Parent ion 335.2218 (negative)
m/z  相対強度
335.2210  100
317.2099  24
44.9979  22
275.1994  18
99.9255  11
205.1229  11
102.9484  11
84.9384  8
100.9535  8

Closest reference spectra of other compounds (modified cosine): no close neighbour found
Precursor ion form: [M-H]-
Exact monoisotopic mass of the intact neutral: 336.2301
Possible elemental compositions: C15H33ClN4O2 (-0.4 ppm), C18H34F2OS (-2.3 ppm), C20H32O4 (-2.9 ppm), C18H31F3O2 (+4.3 ppm); 8 CHNOPSFCl formulas within 5 ppm
What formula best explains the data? C20H32O4
Fragment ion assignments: 317.2099 C20H29O3-, 275.1994 C18H27O2-, 205.1229 C13H17O2-, 44.9979 CHO2-
What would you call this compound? Dihydroagathic acid
Report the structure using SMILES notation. C=C1CCC2C(C)(C(=O)O)CCCC2(C)C1CCC(C)CC(=O)O
Which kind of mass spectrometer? Orbitrap ID-X
Energy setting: NCE 60
